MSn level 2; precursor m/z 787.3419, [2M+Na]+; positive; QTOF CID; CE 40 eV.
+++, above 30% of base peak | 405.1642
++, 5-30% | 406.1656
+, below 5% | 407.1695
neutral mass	382.1753
formula	C19H22N6O3
precursor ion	C38H44N12NaO6+
